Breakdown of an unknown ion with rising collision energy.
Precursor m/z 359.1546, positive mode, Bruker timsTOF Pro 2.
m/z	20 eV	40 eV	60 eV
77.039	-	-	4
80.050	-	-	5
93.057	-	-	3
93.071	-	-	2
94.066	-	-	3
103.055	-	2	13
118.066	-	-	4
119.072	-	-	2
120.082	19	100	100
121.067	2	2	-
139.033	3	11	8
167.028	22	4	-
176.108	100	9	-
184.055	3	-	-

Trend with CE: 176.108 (C11H14NO+) dominant early, 120.082 (C8H10N+) dominant late.
{"adduct": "[M+H]+", "fragments": "176.108 C11H14NO+; 167.028 C7H7N2OS+; 139.033 C6H7N2S+; 120.082 C8H10N+; 103.055 C8H7+", "formula": "C18H22N4O2S", "smiles": "CCC(=O)Nc1ccc(C(C)NC(=O)C(C)Sc2ncccn2)cc1"}
